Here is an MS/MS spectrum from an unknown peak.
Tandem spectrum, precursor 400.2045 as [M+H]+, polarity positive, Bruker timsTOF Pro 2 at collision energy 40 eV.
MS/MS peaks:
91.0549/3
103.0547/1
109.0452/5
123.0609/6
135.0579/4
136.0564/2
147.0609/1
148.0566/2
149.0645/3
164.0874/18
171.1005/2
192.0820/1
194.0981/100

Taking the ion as [M+H]+, the neutral mass is 400.2045 - 1.0073 = 399.1972 Da.
Elemental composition C22H26FN3O3 (+3.5 ppm, RDBE 11), picked from 76 formulas within 10 ppm.
Here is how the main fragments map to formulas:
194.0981 C11H13FNO+, loss of C11H14N2O2
164.0874 C10H11FN+, loss of C12H16N2O3
123.0609 C8H8F+, loss of C14H19N3O3
109.0452 C7H6F+, loss of C15H21N3O3; fluorobenzyl
Annotation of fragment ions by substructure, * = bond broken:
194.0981 *CN1CCOC(c2ccc(F)cc2)C1
123.0609 *CC(*)c1ccc(F)cc1
109.0452 *C(*)c1ccc(F)cc1
The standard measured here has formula C22H26FN3O3 and structure NC(=O)CCN(Cc1ccccc1)C(=O)CN1CCOC(c2ccc(F)cc2)C1.
